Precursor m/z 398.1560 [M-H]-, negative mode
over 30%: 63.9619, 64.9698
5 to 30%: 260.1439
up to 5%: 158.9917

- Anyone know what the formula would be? C18H26FN3O4S
- Assign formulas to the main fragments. 260.1439 C11H22N3O2S-; 64.9698 HO2S-; 63.9619 O2S-
- Predicted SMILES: CN1CCCCC1CN1CCN(S(=O)(=O)c2cc(F)cc(C(=O)O)c2)CC1
- MS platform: Orbitrap ID-X
- Collision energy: NCE 60
